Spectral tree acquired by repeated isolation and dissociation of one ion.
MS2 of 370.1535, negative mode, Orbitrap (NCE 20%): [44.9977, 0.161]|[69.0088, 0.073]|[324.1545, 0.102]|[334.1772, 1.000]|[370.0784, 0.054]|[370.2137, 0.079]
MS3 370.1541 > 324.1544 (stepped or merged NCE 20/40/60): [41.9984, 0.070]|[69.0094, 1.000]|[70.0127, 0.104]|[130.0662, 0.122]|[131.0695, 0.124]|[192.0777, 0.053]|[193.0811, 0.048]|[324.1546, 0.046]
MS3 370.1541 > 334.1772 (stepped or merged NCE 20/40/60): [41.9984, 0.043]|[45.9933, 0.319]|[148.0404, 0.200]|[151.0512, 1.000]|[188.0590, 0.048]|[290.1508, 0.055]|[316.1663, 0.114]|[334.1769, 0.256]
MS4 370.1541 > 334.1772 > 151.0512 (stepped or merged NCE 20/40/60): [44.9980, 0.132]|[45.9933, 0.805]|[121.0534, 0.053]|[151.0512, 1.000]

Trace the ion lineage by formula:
C17H25ClN3O4- -(ClH)-> C17H24N3O4- -(C10H17NO2)-> C7H7N2O2-
How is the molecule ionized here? [M+Cl]-. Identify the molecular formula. C17H25N3O4. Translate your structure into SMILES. Cc1c(NC(=O)C(C)N2CCCC(C(C)O)C2)cccc1[N+](=O)[O-].
